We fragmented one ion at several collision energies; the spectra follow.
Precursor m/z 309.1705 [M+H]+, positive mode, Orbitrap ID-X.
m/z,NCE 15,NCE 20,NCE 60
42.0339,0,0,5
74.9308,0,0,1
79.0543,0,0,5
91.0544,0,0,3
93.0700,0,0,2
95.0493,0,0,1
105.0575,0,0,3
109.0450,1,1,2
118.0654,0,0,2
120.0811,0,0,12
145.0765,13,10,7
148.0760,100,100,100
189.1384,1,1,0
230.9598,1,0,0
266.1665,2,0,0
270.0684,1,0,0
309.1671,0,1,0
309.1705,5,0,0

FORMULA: C18H20N4O
SMILES: CN(C)c1ccc(C(=O)NCc2nn(C)c3ccccc23)cc1
NAME: 4-(DIMETHYLAMINO)-N-[(1-METHYL-1H-INDAZOL-3-YL)METHYL]BENZAMIDE
